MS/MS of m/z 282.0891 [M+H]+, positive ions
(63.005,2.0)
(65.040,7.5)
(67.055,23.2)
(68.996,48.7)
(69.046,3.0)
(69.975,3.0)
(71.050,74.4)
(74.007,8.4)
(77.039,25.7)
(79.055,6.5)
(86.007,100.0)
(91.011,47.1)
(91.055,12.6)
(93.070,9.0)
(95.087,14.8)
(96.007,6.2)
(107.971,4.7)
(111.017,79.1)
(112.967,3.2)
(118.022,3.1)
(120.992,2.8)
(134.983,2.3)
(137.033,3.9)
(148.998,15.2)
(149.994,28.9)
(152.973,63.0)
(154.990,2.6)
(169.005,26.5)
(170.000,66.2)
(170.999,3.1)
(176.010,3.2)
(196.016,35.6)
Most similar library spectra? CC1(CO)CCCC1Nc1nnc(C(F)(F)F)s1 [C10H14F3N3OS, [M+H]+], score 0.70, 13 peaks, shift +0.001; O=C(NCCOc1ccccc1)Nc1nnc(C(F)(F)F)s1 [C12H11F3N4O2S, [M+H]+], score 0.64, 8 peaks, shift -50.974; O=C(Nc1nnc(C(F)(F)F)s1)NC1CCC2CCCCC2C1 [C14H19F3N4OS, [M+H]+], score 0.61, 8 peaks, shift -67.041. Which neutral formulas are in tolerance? C12H12FN3O4 (+2.3 ppm), C10H14F3N3OS (+3.0 ppm), C15H11N3O3 (+6.3 ppm); 32 CHNOPSFCl formulas within 10 ppm. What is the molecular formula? C10H14F3N3OS. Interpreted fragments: 196.016 C5H5F3N3S+; 170.000 C3H3F3N3S+; 152.973 C3F3N2S+; 71.050 C4H7O+; 68.996 CF3+. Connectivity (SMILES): CC(CC1CCCO1)Nc1nnc(C(F)(F)F)s1. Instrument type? Bruker timsTOF Pro 2. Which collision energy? 60 eV. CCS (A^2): 155.8.
